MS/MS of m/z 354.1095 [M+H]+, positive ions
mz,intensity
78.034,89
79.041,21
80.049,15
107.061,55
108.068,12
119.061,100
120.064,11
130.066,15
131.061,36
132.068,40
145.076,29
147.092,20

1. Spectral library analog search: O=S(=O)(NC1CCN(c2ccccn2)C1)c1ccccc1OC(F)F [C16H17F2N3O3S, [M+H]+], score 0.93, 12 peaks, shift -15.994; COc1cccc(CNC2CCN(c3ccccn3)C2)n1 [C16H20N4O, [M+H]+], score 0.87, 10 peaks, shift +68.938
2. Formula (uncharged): C16H17F2N3O2S
3. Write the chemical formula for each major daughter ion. 119.061 C7H7N2+, 107.061 C6H7N2+, 78.034 C5H4N+
4. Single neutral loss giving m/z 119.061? C9H11F2NO2S
5. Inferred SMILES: Cc1cc(S(=O)(=O)NC2CCN(c3ccccn3)C2)c(F)cc1F
6. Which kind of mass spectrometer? Bruker timsTOF Pro 2
7. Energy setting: 60 eV
8. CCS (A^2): 176.5
